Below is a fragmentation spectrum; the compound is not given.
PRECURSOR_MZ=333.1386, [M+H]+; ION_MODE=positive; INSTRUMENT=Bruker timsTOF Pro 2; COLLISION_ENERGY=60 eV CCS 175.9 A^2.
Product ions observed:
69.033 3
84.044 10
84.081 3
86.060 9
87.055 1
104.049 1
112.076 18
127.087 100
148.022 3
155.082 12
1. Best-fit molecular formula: C16H20N4O2S
2. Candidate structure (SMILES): CN(CCN1C(=O)NC(C)(C)C1=O)Cc1nc2ccccc2s1
